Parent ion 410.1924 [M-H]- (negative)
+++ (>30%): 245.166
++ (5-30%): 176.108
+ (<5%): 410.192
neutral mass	411.1980
formula	C23H29N3O2S
precursor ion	C23H28N3O2S-
fragments	245.166 C15H21N2O-; 176.108 C11H14NO-
groups	amide, urea, thioether, benzene ring, piperidine
smiles	CSc1cccc(NC(=O)N2CCCC(C)(C(=O)NCc3ccc(C)cc3)C2)c1
name	3-METHYL-N3-[(4-METHYLPHENYL)METHYL]-N1-[3-(METHYLSULFANYL)PHENYL]PIPERIDINE-1,3-DICARBOXAMIDE
instrument	Orbitrap ID-X
collision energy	stepped or merged NCE 20/30/60
